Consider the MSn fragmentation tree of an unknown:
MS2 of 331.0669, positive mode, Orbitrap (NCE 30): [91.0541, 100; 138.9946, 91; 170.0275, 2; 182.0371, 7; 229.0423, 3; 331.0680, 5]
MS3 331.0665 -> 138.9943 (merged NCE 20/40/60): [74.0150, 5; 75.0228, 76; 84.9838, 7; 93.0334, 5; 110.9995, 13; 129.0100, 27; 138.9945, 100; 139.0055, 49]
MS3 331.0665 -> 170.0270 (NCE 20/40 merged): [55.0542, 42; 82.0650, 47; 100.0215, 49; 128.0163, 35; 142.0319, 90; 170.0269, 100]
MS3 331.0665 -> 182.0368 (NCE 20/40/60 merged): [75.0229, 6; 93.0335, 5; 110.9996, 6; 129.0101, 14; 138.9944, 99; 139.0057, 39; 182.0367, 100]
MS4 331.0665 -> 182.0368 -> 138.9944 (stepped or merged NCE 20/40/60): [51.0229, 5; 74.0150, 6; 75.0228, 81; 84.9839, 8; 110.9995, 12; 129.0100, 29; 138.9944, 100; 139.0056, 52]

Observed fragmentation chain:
C17H16ClN2OS+ -(C10H12N2S)-> C7H4ClO+
C17H16ClN2OS+ -(C8H7NS)-> C9H9ClNO+ -(C2H5N)-> C7H4ClO+
1. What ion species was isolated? [M+H]+
2. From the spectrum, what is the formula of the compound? C17H15ClN2OS
3. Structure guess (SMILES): O=C(c1ccccc1Cl)N1CCN=C1SCc1ccccc1
